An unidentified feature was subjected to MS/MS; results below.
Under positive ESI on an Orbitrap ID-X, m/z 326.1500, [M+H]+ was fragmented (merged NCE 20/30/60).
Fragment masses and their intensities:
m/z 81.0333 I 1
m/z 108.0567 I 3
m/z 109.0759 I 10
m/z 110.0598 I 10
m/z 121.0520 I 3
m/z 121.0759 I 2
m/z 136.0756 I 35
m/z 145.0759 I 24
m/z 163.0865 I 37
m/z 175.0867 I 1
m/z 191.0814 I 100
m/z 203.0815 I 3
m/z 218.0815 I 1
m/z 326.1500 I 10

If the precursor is [M+H]+, then M = 326.1500 - 1.0073 = 325.1427 Da.
Formula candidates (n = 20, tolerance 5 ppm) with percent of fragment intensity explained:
C18H19N3O3 +0.3 ppm, 100%
C13H20ClN7O +2.9 ppm, 99%
C15H20FN3O4 -3.3 ppm, 100%
Parsimony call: C18H19N3O3 (+0.3 ppm, RDBE 11) beats C15H20FN3O4, which covers the fragments equally but needs more heteroatom kinds.
Identify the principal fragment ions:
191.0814 C10H11N2O2+, loss of C8H9NO
163.0865 C9H11N2O+, loss of C9H9NO2
145.0759 C9H9N2+, loss of C9H11NO3
136.0756 C8H10NO+, loss of C10H10N2O2
109.0759 C6H9N2+, loss of C12H11NO3
Explained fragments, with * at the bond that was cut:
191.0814 *C(=O)CC(*)C(=O)Nc1cc(C)ccn1
136.0756 *CN(*)c1ccc(OC)cc1
109.0759 *Nc1cc(C)ccn1
Structure: O(C)c1ccc(N2CC(C(=O)Nc3cc(C)ccn3)CC2=O)cc1 (C18H19N3O3).
Isomers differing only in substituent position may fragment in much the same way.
